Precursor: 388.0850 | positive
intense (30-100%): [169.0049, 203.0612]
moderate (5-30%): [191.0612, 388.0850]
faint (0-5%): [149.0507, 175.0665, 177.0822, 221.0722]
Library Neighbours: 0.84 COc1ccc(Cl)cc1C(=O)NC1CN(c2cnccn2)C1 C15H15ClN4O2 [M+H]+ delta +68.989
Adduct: [M+H]+
Formula: C19H15ClFN3O3
Precursor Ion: C19H16ClFN3O3+
Groups: amide; methoxy; benzene ring; pyridine; pyrimidine; aryl fluoride; aryl chloride
Smiles: COc1ccc(Cl)cc1C(=O)N1CCc2nc3ccc(F)cn3c(=O)c2C1
Instrument: Orbitrap ID-X
Collision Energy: 30% (normalized)
